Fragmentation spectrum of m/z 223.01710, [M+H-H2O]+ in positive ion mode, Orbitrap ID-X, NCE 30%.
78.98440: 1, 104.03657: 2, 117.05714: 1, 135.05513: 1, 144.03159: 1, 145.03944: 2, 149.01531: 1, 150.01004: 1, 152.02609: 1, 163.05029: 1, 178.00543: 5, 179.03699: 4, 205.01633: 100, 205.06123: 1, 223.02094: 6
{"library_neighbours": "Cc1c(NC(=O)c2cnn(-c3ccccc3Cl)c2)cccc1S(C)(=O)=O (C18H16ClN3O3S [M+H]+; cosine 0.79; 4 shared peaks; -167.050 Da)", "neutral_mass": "240.0205", "formula": "C9H8N2O4S"}
